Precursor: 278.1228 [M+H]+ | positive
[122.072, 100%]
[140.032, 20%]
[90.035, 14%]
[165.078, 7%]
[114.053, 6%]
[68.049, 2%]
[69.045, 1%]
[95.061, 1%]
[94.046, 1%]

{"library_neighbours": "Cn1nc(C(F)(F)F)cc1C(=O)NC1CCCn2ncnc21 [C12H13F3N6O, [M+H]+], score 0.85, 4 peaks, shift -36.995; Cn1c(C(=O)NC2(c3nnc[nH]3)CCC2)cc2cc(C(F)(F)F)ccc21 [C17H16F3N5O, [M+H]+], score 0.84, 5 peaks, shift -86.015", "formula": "C10H14F3N5O", "fragments": "165.078 C7H9N4O+; 140.032 C4H5F3NO+; 122.072 C6H8N3+", "smiles": "CN(CC(F)(F)F)C(=O)NC1CCCn2ncnc21", "instrument": "Bruker timsTOF Pro 2", "collision_energy": "40 eV", "ccs": "155.0"}
